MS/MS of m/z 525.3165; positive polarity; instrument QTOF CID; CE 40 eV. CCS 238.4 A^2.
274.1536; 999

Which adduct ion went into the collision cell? [2M+Na]+
Top-ranked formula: C13H21N3O2
Anyone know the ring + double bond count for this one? 5
